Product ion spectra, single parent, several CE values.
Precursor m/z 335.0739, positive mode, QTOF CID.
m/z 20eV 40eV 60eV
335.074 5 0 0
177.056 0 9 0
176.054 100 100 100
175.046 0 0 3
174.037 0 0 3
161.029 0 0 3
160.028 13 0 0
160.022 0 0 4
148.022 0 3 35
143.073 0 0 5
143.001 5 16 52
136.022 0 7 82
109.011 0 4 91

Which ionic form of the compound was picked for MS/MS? [M+H]+. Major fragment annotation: 176.054 C10H10NS+; 160.028 C5H7ClN3O+; 143.001 C5H4ClN2O+; 136.022 C7H6NS+. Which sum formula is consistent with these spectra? C15H15ClN4OS. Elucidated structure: Cn1cc(Cl)c(C(=O)NC(C)(C)c2nc3ccccc3s2)n1.
